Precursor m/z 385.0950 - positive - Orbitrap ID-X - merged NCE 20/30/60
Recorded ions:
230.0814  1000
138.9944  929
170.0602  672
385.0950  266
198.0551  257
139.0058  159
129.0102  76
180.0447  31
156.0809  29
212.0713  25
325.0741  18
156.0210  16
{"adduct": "[M+H]+", "formula": "C20H17ClN2O4", "groups": "ester; amide; methoxy; benzene ring; pyridine; aryl chloride", "smiles": "COC(=O)C(Cc1cc(=O)[nH]c2ccccc12)NC(=O)c1ccc(Cl)cc1", "name": "Rebamipide methyl ester"}
